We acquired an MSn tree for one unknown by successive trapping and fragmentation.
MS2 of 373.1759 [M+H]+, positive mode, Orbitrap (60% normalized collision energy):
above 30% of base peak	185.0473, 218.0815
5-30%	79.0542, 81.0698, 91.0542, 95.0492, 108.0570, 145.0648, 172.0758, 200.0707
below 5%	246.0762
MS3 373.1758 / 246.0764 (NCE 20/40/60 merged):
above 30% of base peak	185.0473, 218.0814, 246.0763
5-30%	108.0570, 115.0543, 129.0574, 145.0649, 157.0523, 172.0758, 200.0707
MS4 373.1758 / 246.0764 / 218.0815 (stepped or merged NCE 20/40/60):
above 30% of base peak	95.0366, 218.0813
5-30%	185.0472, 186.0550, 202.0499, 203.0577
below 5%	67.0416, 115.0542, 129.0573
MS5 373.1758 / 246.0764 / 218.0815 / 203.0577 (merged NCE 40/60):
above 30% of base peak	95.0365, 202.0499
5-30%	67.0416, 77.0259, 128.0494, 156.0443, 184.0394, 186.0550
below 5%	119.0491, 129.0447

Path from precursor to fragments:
C20H25N2O5+, minus C7H13NO gives C13H12NO4+, minus CO gives C12H12NO3+, minus CH3 gives C11H9NO3+
Formula	C20H24N2O5
Smiles	c1cc(OC)cc(Oc2ccc(C(=O)NC3(CCO)CCOCC3)nc2)c1
Name	N-[4-(2-hydroxyethyl)oxan-4-yl]-5-(3-methoxyphenoxy)pyridine-2-carboxamide
